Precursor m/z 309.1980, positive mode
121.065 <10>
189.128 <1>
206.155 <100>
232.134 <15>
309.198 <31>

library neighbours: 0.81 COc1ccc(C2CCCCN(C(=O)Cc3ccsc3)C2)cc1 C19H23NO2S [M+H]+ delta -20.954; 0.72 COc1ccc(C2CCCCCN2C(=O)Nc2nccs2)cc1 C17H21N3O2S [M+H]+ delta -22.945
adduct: [M+H]+
formula: C17H25FN2O2
fragments: 232.134 C14H18NO2+
smiles: C(c1ccccc1OC)C1CCN(C(=O)NCCCF)CC1
instrument: Bruker timsTOF Pro 2
collision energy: 20 eV
ccs: 178.8
